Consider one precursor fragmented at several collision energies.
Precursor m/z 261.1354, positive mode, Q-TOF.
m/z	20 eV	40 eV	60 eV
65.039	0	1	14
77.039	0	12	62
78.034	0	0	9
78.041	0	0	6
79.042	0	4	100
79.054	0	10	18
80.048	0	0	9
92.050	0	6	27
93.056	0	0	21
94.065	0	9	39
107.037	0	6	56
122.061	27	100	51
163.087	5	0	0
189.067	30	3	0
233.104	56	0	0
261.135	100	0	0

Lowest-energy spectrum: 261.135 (C13H17N4O2+) on top. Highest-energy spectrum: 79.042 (C5H5N+) on top.
Q: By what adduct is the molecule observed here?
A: [M+H]+
Q: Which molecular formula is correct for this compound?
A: C13H16N4O2
Q: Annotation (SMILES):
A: c1(OC)cccc(CNc2cc(OCC)ncn2)n1
